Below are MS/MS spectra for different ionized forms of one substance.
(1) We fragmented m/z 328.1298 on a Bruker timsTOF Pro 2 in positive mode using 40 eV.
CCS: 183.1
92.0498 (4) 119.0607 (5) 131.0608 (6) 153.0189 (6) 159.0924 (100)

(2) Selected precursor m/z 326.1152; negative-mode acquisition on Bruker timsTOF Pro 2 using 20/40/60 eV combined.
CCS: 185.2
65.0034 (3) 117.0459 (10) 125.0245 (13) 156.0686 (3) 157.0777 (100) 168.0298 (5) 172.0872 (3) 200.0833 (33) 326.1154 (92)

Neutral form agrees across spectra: 327.1225 from 328.1298 as [M+H]+, 327.1225 from 326.1152 as [M-H]-.
1. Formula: C17H17N3O4
2. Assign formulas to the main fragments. from the [M-H]- precursor, 200.0833 C11H10N3O-, 168.0298 C7H6NO4-, 157.0777 C10H9N2-, 125.0245 C6H5O3-, 117.0459 C7H5N2-
3. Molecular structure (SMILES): CCC(NC(=O)c1cc(C(=O)OC)co1)c1nc2ccccc2[nH]1
4. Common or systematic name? methyl 5-{[1-(1H-1,3-benzodiazol-2-yl)propyl]carbamoyl}furan-3-carboxylate
